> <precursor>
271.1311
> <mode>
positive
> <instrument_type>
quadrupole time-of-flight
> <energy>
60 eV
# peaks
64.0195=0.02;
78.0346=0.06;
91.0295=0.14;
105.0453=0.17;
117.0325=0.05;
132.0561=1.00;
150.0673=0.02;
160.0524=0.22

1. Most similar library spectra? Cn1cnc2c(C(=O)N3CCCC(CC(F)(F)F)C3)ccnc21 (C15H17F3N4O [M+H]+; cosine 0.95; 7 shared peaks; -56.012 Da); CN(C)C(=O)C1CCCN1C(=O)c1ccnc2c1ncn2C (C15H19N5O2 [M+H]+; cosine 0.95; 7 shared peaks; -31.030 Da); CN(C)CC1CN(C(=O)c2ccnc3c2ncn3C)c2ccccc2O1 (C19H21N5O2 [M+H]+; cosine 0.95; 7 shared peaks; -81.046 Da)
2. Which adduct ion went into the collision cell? [M+H]+
3. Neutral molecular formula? C13H14N6O
4. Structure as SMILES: n1(C)cnc2cc(C(=O)NCCn3ccnc3)cnc21
